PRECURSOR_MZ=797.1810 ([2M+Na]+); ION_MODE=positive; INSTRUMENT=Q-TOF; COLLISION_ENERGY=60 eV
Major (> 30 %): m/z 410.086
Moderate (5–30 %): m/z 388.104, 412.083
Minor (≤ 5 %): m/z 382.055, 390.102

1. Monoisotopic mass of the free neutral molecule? 387.0961
2. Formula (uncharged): C17H17ClF3N3O2
